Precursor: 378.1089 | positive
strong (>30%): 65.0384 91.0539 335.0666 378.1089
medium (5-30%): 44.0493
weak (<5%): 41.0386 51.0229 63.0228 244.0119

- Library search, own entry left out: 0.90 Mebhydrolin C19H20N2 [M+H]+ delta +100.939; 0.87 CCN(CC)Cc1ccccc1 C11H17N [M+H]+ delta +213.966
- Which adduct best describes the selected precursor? [M+H]+
- What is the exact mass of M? 377.1020
- Candidate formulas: C12H23Cl2F2N5S (-0.8 ppm), C21H19N3S2 (-1.1 ppm), C12H19F4N3O4S (-4.3 ppm), C15H15F4N3O4 (+4.7 ppm); 63 CHNOPSFCl formulas within 5 ppm
- Formula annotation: C21H19N3S2
- Can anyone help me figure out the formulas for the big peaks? 335.0666 C19H15N2S2+, 91.0539 C7H7+, 51.0229 C4H3+, 44.0493 C2H6N+
- Enter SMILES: N1(C)CCc2nc(SCc3ccccc3)c(C#N)c(-c3cccs3)c2C1
- Identified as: 2-(benzylsulfanyl)-6-methyl-4-(2-thienyl)-5,6,7,8-tetrahydro[1,6]naphthyridine-3-carbonitrile
- Instrument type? Orbitrap ID-X, MSn scans merged into one pseudo-MS2
- Energy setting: stepped or merged NCE 20/30/40/60
